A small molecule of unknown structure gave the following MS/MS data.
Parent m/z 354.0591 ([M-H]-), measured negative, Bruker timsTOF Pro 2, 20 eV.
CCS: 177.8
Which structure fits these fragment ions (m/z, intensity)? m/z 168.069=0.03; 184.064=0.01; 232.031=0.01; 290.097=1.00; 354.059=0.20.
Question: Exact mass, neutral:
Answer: 355.0660
Question: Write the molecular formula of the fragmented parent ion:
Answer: C14H16N3O4S2-
Question: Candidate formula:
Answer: C14H17N3O4S2
Question: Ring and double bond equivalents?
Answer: 8
Question: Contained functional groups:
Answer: sulfonamide; benzene ring; pyridine
Question: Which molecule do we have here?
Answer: N1-ethyl-N1-methyl-N4-(pyridin-2-yl)benzene-1,4-disulfonamide
Question: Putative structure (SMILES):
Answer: CCN(C)S(=O)(=O)c1ccc(S(=O)(=O)Nc2ccccn2)cc1
